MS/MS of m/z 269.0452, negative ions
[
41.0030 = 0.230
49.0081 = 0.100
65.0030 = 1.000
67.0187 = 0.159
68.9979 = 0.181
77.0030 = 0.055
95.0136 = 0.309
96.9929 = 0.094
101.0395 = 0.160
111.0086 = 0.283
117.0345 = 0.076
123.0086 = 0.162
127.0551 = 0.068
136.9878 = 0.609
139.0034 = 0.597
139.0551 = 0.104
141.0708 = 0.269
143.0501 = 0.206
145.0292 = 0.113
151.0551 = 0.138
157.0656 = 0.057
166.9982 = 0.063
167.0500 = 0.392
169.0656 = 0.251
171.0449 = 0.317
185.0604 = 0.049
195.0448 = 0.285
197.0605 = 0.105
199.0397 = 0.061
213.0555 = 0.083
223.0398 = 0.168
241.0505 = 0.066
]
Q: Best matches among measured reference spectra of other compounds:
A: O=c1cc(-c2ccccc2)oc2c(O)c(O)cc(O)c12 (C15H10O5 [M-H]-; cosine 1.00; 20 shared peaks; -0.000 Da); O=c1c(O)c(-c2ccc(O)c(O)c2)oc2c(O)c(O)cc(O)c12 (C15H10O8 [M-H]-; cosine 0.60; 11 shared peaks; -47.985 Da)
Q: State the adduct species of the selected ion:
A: [M-H]-
Q: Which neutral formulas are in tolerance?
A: C15H10O5 (-1.3 ppm), C11H6F4N4 (-1.4 ppm), C6H12F2N6S2 (-3.0 ppm), C8H16ClN2O4P (-4.2 ppm), C16H14S2 (-4.5 ppm); 21 CHNOPSFCl formulas within 5 ppm
Q: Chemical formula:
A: C15H10O5
Q: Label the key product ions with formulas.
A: 241.0505 C14H9O4-; 223.0398 C14H7O3-
Q: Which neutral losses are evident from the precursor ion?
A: CO (carbon monoxide) to 241.0505
Q: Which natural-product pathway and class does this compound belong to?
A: Shikimates and Phenylpropanoids; Flavonoids; Flavones
Q: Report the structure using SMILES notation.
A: O=c1cc(-c2ccccc2)oc2cc(O)c(O)c(O)c12
Q: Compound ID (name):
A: baicalein
Q: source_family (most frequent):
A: Lamiaceae
Q: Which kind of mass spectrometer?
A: Orbitrap ID-X
Q: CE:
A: 60% (normalized)
